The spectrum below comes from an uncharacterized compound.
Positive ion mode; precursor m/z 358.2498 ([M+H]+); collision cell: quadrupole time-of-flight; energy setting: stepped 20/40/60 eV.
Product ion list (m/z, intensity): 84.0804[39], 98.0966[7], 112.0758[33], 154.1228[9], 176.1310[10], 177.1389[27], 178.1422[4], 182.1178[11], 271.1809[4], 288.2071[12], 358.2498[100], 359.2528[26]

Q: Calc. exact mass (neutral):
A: 357.2416
Q: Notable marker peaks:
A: 84.0804 = tetrahydropyridinium (piperidine type)
Q: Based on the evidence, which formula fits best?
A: C21H31N3O2
Q: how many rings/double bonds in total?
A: 8
Q: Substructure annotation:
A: amide; pyridine; piperidine
Q: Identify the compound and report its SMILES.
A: CC(C)C(=O)N1CCCC(C(=O)N2CCCCCC2c2ccncc2)C1
